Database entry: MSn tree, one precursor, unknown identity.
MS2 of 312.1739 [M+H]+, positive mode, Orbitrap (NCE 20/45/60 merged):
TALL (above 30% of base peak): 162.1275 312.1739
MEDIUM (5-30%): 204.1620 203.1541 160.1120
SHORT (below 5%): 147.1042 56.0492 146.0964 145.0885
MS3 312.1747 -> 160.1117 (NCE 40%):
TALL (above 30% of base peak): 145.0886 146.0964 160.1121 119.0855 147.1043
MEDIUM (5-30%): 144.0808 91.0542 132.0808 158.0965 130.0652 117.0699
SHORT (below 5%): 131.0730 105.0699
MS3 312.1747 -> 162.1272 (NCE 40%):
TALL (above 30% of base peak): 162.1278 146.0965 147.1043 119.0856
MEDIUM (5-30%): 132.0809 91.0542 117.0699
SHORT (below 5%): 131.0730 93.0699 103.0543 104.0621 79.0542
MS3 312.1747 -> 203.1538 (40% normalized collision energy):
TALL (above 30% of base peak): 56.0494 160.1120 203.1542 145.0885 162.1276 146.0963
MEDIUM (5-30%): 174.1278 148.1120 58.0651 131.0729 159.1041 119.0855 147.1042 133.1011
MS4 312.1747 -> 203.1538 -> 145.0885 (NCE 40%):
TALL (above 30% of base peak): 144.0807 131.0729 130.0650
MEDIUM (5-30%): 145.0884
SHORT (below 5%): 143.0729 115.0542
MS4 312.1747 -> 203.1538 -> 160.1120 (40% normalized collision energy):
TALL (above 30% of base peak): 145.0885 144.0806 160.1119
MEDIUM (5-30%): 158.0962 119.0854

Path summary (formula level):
C15H26N3O2S+ -(C4H12N2O2S)-> C11H14N+
C15H26N3O2S+ -(C4H10N2O2S)-> C11H16N+
C15H26N3O2S+ -(C2H7NO2S)-> C13H19N2+ -(C3H8N)-> C10H11N+
C15H26N3O2S+ -(C2H7NO2S)-> C13H19N2+ -(C2H5N)-> C11H14N+
Suggest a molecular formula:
C15H25N3O2S
Proposed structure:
Cc1cc(C)c(N2CCN(S(=O)(=O)N(C)C)CC2)c(C)c1
